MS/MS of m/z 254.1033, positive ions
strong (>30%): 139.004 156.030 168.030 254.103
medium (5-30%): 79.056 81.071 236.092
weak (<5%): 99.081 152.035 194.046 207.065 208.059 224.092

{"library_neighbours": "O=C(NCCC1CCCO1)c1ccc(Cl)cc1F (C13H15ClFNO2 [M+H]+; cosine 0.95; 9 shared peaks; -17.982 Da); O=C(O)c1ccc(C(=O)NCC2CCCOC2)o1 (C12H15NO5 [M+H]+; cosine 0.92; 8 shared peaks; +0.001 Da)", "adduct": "[M+H]+", "neutral_mass": "253.0950", "formula": "C12H15NO5", "fragments": "236.092 C12H14NO4+; 168.030 C7H6NO4+; 156.030 C6H6NO4+; 139.004 C6H3O4+; 81.071 C6H9+", "name": "5-{[2-(oxolan-2-yl)ethyl]carbamoyl}furan-2-carboxylic acid", "smiles": "O=C(O)c1ccc(C(=O)NCCC2CCCO2)o1", "instrument": "Bruker timsTOF Pro 2", "collision_energy": "20 eV"}
